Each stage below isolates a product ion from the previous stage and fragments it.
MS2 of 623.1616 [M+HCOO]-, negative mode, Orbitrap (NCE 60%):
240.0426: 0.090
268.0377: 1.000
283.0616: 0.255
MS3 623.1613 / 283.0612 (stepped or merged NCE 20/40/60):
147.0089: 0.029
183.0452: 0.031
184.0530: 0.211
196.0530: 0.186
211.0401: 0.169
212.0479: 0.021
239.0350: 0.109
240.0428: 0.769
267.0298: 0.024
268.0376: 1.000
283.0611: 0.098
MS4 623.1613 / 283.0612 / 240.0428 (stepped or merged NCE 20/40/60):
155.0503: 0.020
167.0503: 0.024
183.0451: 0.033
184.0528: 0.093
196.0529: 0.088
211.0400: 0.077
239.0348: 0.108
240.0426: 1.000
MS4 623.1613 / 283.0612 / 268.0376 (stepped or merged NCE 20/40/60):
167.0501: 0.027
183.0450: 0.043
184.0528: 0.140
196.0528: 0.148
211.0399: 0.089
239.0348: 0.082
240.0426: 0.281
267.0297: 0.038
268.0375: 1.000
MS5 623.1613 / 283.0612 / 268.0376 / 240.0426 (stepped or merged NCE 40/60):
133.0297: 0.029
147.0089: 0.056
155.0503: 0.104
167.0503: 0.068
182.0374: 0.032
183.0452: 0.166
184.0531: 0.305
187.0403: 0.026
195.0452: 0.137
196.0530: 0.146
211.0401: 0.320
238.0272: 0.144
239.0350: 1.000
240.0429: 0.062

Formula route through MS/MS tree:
C28H31O16-, minus C12H20O11 gives C16H11O5-, minus C2H3O gives C14H8O4-
C28H31O16-, minus C12H20O11 gives C16H11O5-, minus CH3 gives C15H8O5-, minus CO gives C14H8O4-
{"formula": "C27H30O14", "smiles": "COc1cc2c(=O)c(-c3ccc(O)cc3)coc2cc1OC1OC(COC2OCC(O)C(O)C2O)C(O)C(O)C1O", "name": "6''-O-xylosyl-glycitin"}
